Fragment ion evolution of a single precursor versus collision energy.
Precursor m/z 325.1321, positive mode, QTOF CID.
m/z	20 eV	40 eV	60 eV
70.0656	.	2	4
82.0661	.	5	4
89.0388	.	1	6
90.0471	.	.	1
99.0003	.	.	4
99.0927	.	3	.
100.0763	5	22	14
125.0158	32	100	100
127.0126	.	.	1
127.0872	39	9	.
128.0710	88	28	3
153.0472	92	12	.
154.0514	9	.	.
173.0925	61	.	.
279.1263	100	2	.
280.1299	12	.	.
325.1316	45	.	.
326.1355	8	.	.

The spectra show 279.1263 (C15H20ClN2O+) as the strongest signal at low energy, with 125.0158 (C7H6Cl+) taking its place at high energy.
{"adduct": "[M+H]+", "fragments": "279.1263 C15H20ClN2O+, 173.0925 C7H13N2O3+, 153.0472 C9H10Cl+, 128.0710 C6H10NO2+, 127.0872 C6H11N2O+, 125.0158 C7H6Cl+, 100.0763 C5H10NO+", "formula": "C16H21ClN2O3", "smiles": "CCC(NC(=O)CN1CCCC1C(=O)O)c1ccc(Cl)cc1", "name": "(2R)-1-({[1-(4-chlorophenyl)propyl]carbamoyl}methyl)pyrrolidine-2-carboxylic acid"}
